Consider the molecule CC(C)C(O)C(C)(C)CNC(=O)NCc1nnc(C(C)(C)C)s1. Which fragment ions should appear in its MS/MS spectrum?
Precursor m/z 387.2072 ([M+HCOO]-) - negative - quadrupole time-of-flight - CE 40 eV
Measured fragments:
Product m/z      height
     87.002          42
    112.982          35
    113.098         100
    116.055          33
    143.065          22
    170.118          43
    192.152           4
    196.055           3
    199.145           5
    225.147           4
    341.200          27
CCS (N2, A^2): 197.3
